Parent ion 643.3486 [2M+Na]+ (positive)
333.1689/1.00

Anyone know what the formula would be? C18H22N4O. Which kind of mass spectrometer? Bruker timsTOF Pro 2. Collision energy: 40 eV. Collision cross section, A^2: 264.7.
